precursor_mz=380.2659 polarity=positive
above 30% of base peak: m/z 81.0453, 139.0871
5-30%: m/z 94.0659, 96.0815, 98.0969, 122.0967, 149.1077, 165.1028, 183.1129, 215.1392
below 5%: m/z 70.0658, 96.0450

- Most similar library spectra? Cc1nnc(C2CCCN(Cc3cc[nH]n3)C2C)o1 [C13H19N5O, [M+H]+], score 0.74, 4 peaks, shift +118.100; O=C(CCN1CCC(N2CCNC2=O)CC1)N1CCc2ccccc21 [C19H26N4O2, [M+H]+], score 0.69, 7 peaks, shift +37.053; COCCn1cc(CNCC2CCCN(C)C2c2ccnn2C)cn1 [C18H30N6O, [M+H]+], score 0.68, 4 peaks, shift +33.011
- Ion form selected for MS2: [M+H]+
- What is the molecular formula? C19H33N5O3
- Which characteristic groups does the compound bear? alcohol; methoxy; tertiary amine; urea; piperidine; pyrazole
- Propose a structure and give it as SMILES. COCC(O)CN1CCC(NC(=O)NCc2ccn(C3CCCC3)n2)CC1
- Instrument: Bruker timsTOF Pro 2
- Energy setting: 60 eV
- CCS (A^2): 197.8
